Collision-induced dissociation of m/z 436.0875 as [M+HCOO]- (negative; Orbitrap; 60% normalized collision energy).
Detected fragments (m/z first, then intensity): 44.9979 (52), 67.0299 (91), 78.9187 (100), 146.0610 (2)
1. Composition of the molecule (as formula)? C18H22BrN3O2
2. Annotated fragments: 78.9187 Br-, 67.0299 C3H3N2-
3. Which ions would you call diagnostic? 78.9187 = bromide
4. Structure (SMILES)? O=C(CCc1cccc(Br)c1)NC1CC(Cn2ccnc2)CC1O
